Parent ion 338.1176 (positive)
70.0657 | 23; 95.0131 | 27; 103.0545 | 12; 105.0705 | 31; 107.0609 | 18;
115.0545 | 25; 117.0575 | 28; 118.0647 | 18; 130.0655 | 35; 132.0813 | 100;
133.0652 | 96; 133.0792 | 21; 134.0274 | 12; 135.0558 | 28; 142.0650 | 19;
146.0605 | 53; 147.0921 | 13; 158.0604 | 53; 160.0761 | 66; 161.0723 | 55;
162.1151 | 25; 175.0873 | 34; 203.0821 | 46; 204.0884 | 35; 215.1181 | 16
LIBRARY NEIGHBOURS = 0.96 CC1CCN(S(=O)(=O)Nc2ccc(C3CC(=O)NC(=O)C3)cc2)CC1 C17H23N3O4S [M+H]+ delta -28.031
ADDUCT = [M+H]+
NEUTRAL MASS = 337.1096
FORMULA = C15H19N3O4S
SMILES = O=C1CC(c2ccc(NS(=O)(=O)N3CCCC3)cc2)CC(=O)N1
INSTRUMENT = Bruker timsTOF Pro 2
COLLISION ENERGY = 40 eV
CCS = 171.3
